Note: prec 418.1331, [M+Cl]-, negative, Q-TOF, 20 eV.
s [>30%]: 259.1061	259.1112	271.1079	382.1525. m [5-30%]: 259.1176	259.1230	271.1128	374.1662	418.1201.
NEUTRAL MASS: 383.1645
PRECURSOR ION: C21H22ClFN3O3-
FORMULA: C21H22FN3O3
SMILES: Cc1cccc(NC(=O)CNC(=O)C2CC(=O)N(c3ccccc3F)C2)c1C
NAME: N-(2,3-dimethylphenyl)-2-{[1-(2-fluorophenyl)-5-oxopyrrolidin-3-yl]formamido}acetamide
